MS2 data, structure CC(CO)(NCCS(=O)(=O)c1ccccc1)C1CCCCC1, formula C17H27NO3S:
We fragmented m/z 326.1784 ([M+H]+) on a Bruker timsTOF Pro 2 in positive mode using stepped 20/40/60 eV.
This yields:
77.0401  5 <C6H5+>
81.0711  6 <C6H9+>
123.1177  3 <C9H15+>
141.0012  8 <C6H5O2S+>
169.0328  3 <C8H9O2S+>
186.0591  100 <C8H12NO2S+>
326.1794  9 <C17H28NO3S+>
